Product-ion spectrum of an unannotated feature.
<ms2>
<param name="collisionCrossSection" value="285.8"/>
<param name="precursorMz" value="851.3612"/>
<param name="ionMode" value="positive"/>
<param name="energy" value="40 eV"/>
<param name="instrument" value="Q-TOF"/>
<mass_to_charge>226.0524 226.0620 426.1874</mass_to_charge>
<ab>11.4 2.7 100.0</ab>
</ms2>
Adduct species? [2M+H]+. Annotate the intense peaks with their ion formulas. 226.0524 C10H12NO3S+. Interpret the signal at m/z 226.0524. C10H12NO3S+. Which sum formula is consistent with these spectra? C23H27N3O3S. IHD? 12. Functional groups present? amide, sulfonamide, benzene ring, indole, piperidine. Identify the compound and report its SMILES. CCS(=O)(=O)NCc1ccc(C(=O)N2CCC(c3cc4ccccc4[nH]3)CC2)cc1.
